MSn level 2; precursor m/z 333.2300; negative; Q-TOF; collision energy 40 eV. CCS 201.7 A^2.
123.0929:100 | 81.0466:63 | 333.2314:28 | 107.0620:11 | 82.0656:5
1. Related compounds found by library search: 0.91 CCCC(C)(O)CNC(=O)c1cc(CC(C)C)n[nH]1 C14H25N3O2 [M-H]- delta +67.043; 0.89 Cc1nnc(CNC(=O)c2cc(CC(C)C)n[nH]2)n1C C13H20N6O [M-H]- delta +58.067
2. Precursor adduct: [M-H]-
3. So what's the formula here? C18H30N4O2
4. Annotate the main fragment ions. 123.0929 C7H11N2-; 107.0620 C6H7N2-; 82.0656 C5H8N-; 81.0466 C4H5N2-
5. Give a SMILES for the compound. CC(C)Cc1cc(C(=O)NC2CCN(CC3CCOC3)CC2)[nH]n1
